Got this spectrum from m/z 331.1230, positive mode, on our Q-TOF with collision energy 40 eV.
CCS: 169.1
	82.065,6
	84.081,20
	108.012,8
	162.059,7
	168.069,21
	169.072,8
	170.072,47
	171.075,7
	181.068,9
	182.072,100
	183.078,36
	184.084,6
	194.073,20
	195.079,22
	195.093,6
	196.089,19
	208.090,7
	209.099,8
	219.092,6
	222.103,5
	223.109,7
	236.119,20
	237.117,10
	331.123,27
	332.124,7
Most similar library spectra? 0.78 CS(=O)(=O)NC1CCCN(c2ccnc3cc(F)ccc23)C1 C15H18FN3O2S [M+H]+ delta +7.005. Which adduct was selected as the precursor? [M+H]+. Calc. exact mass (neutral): 330.1150. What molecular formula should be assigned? C16H18N4O2S. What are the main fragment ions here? 236.119 C15H14N3+, 182.072 C11H8N3+, 170.072 C10H8N3+, 168.069 C11H8N2+, 84.081 C5H10N+. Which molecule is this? N-[1-(3-cyanoquinolin-4-yl)piperidin-3-yl]methanesulfonamide. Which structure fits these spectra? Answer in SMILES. CS(=O)(=O)NC1CCCN(c2c(C#N)cnc3ccccc23)C1.
